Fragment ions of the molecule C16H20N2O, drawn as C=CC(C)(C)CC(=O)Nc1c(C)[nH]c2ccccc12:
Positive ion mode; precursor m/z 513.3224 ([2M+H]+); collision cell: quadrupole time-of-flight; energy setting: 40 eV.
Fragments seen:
- 30-100%: 257.1650 [C16H21N2O+], 130.0659 [C9H8N+], 147.0916 [C9H11N2+]
- 5-30%: 145.0787, 173.0685, 111.0801 [C7H11O+]
